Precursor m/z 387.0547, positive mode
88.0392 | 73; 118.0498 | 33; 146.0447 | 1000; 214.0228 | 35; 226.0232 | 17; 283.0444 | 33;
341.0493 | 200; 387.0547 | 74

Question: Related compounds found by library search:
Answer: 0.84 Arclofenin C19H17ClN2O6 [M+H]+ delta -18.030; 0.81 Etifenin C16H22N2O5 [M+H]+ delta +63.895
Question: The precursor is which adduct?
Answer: [M+H]+
Question: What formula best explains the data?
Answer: C15H19BrN2O5
Question: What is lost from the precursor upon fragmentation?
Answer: CH2O2 (formic acid (or H2O + CO)) to 341.0493
Question: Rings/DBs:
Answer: 7
Question: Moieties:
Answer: carboxylic acid, amide, tertiary amine, benzene ring, aryl bromide
Question: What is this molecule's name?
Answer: Mebrofenin
Question: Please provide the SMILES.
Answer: Cc1cc(C)c(NC(=O)CN(CC(=O)O)CC(=O)O)c(C)c1Br
Question: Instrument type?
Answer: Orbitrap ID-X
Question: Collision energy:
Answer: 15% (normalized)
